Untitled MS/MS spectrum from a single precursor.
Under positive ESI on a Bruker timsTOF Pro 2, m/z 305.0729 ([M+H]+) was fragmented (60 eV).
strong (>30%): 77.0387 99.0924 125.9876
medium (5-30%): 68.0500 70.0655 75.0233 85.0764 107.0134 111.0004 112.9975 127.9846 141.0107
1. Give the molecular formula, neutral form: C12H17ClN2O3S
2. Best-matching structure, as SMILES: COc1ccc(S(=O)(=O)N2CCCNCC2)cc1Cl
3. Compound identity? 1-(3-chloro-4-methoxybenzenesulfonyl)-1,4-diazepane
